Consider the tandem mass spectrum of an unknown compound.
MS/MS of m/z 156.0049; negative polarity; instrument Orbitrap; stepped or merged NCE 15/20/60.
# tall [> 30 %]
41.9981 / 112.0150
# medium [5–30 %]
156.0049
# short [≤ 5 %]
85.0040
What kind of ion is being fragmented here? [M-H]-. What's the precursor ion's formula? C4H2N3O4-. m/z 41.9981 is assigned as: CNO-. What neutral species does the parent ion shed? CO2 (carbon dioxide) to 112.0150. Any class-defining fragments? 41.9981 = cyanate. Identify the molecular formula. C4H3N3O4. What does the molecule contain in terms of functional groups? carboxylic acid. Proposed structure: O=C(O)c1nc(=O)[nH]c(=O)[nH]1. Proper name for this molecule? Oxonic Acid.
